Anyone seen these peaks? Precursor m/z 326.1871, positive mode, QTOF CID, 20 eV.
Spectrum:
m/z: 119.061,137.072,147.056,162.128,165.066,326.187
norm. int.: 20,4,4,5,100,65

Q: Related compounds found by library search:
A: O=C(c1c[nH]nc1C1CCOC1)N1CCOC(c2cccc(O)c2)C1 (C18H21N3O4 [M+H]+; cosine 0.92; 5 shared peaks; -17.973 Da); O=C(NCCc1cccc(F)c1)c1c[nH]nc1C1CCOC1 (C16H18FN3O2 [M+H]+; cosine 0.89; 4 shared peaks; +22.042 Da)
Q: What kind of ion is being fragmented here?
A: [M+H]+
Q: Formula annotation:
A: C19H23N3O2
Q: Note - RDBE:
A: 10
Q: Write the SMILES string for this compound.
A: CC(C)C1CN(C(=O)c2c[nH]nc2C2CCOC2)c2ccccc21
